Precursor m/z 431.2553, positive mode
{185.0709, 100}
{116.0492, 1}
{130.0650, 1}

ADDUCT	[M+H]+
NEUTRAL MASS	430.2481
FORMULA	C25H30N6O
FRAGMENTS	185.0709 C11H9N2O+
SMILES	Cc1c(C(=O)N2CC3CN(c4ccc(C(C)(C)C)nn4)CC3C2)cnn1-c1ccccc1
INSTRUMENT	Orbitrap ID-X
COLLISION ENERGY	NCE 60
